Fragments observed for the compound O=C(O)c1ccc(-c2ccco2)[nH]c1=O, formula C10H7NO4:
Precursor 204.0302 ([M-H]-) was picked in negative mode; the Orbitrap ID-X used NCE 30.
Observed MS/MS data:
104.0500 5
131.0371 15
132.0448 100
158.0240 4
160.0396 76
204.0294 6
